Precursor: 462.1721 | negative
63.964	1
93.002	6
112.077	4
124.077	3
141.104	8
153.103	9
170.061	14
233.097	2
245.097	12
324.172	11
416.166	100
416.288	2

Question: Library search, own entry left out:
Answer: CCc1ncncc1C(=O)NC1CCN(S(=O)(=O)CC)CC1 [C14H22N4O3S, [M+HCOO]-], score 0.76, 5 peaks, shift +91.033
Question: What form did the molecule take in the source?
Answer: [M+HCOO]-
Question: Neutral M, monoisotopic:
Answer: 417.1722
Question: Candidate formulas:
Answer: C19H32NO5PS (0.0 ppm), C15H29F2N3O6S (-1.5 ppm), C21H27N3O4S (+4.0 ppm); 124 CHNOPSFCl formulas within 10 ppm
Question: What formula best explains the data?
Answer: C21H27N3O4S
Question: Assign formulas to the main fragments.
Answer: 416.166 C21H26N3O4S-, 324.172 C19H22N3O2-, 170.061 C11H8NO-
Question: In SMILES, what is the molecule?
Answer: CCS(=O)(=O)N1CCC(NC(=O)CCNC(=O)c2ccc3ccccc3c2)CC1
Question: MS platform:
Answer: Bruker timsTOF Pro 2
Question: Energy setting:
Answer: stepped 20/40/60 eV
Question: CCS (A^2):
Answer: 200.3
